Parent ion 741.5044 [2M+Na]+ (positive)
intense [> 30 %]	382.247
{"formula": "C21H33N3O2", "fragments": "382.247 C21H33N3NaO2+", "instrument": "Bruker timsTOF Pro 2", "collision_energy": "40 eV", "ccs": "282.3"}
